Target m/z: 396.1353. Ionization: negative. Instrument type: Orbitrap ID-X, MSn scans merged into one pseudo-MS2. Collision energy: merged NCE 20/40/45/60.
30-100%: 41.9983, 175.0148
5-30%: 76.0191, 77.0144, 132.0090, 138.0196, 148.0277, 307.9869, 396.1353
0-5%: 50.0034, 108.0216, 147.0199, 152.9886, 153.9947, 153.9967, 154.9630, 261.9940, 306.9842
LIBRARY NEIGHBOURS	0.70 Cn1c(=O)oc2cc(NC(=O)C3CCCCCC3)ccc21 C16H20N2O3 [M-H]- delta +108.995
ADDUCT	[M-H]-
FORMULA	C21H20FN3O4
PRECURSOR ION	C21H19FN3O4-
FRAGMENTS	175.0148 C8H3N2O3-, 148.0277 C7H4N2O2-, 41.9983 CNO-
CLASS	Piperidines / Benzylpiperidines
GROUPS	amide; benzene ring; piperidine; aryl fluoride
SMILES	O=C(Nc1ccc2[nH]c(=O)oc2c1)C(=O)N1CCC(Cc2ccc(F)cc2)CC1
NAME	Radiprodil
